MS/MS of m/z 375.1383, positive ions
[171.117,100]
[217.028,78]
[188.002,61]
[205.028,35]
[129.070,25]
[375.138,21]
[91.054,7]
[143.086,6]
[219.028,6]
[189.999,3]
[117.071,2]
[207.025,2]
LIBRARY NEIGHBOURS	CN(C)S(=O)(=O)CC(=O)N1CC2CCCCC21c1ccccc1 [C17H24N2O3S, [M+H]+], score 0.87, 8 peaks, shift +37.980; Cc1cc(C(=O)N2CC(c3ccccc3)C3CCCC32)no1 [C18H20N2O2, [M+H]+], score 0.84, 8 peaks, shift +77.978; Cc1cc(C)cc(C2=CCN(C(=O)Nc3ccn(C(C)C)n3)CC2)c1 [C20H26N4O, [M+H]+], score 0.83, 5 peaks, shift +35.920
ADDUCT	[M+H]+
FORMULA	C19H22N2O4S
SMILES	CNS(=O)(=O)c1ccc(C(=O)N2CC3CCCCC32c2ccccc2)o1
INSTRUMENT	Bruker timsTOF Pro 2
COLLISION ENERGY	20 eV
CCS	186.5
